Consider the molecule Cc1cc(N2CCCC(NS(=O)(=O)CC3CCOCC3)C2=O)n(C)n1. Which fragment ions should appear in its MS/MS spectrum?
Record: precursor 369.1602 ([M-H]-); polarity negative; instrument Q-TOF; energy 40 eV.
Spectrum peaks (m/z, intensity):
- 63.964 = 20.8 O2S-
- 79.982 = 18.1 H2NO2S-
- 95.049 = 3.1
- 110.072 = 19.1 C5H8N3-
- 163.044 = 90.1 C6H11O3S-
- 177.116 = 3.9 C9H13N4-
- 178.054 = 100.0 C6H12NO3S-
- 179.130 = 16.7 C9H15N4-
- 230.084 = 2.1
- 341.165 = 39.9 C15H25N4O3S-
- 369.161 = 4.7 C16H25N4O4S-
